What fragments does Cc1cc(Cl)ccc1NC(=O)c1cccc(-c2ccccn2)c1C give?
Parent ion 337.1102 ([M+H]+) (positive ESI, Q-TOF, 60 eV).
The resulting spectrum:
78.034, 3 | 115.055, 3 | 125.016, 2 | 140.027, 14 | 141.070, 6 | 153.058, 4 | 166.066, 7 | 167.073, 100 | 170.097, 4 | 196.076, 10
